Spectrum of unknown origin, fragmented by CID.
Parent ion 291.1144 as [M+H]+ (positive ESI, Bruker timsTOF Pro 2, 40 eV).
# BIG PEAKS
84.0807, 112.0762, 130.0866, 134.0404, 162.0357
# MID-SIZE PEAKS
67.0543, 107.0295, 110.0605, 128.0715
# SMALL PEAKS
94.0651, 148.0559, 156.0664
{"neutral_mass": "290.1067", "precursor_ion": "C15H16FN2O3+", "fragments": "162.0357 C9H5FNO+, 134.0404 C8H5FN+, 112.0762 C6H10NO+", "diagnostic_ions": "84.0807 = tetrahydropyridinium (piperidine type)", "formula": "C15H15FN2O3", "rdbe": "9", "groups": "carboxylic acid, amide, benzene ring, indole, piperidine, aryl fluoride", "smiles": "O=C(O)C1CCN(C(=O)c2cc3cc(F)ccc3[nH]2)CC1"}
